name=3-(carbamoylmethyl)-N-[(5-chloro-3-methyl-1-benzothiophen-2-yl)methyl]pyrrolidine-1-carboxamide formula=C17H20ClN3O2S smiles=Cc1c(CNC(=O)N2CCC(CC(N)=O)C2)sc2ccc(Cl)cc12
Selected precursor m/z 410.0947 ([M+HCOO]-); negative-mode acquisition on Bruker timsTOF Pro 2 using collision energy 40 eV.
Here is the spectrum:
{"x": [127.088,180.988,180.994,235.996,235.999],
 "height": [100,42,7,2,3],
 "annotation": ["C6H11N2O-","C9H6ClS-","","C11H7ClNOS-",""]}
Ion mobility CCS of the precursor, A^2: 199.7
